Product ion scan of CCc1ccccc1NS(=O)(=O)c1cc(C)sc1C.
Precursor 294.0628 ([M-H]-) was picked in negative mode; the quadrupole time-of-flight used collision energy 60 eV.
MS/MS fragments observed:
major [over 30%]: 111.0283 [C6H7S-] / 110.0235 / 110.0189 [C6H6S-]
moderate [5 to 30%]: 120.0796
